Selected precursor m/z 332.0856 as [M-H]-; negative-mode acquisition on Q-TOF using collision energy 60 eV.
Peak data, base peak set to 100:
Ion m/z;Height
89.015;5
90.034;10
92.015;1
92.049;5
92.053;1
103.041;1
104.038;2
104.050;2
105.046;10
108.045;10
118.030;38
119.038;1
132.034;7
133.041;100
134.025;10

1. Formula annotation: C16H13F2N3O3
2. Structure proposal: Cc1ccn(CC(=O)Nc2ccccc2OC(F)F)c(=O)c1C#N
3. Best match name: 2-(3-cyano-4-methyl-2-oxo-1,2-dihydropyridin-1-yl)-N-[2-(difluoromethoxy)phenyl]acetamide
